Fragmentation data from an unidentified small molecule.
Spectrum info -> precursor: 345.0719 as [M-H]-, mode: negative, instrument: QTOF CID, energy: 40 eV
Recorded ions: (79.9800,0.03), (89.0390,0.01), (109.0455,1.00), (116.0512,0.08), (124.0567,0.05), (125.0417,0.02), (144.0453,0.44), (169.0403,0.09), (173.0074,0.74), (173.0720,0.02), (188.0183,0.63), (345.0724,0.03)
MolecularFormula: C17H15FN2O3S
SMILES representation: Cc1cc(F)ccc1S(=O)(=O)NCc1cc(=O)[nH]c2ccccc12
